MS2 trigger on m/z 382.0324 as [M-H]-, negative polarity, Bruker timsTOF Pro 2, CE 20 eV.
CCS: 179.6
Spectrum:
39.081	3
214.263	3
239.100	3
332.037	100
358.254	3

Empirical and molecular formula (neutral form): C14H16ClF2NO5S
Propose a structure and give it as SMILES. O=C(O)CC1CCCN(S(=O)(=O)c2cc(Cl)ccc2OC(F)F)C1
